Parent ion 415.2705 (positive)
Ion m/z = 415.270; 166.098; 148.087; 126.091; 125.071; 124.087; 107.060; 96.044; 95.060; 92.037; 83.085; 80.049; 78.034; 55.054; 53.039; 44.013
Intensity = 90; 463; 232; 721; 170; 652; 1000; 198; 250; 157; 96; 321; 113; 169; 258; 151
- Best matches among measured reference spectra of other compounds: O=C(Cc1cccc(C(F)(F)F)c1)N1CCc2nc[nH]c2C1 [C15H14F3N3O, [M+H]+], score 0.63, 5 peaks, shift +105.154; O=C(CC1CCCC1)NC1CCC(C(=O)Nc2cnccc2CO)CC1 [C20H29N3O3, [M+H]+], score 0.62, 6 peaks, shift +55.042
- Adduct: [M+H]+
- Formulas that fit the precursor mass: C14H36FN8O3P (+0.1 ppm), C23H34N4O3 (+0.3 ppm), C19H38F3N2O2P (+2.2 ppm); 27 CHNOPSFCl formulas within 5 ppm
- Based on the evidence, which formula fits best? C23H34N4O3
- Write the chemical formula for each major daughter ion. 166.098 C8H12N3O+, 126.091 C7H12NO+, 124.087 C6H10N3+, 107.060 C6H7N2+, 80.049 C5H6N+
- Structure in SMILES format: CC(=O)Nc1ccc(CNC(=O)C2CCC(NC(=O)CC3CCCCC3)CC2)cn1
- Instrument: Orbitrap ID-X, MSn scans merged into one pseudo-MS2
- CE: NCE 20/30/40/60 merged
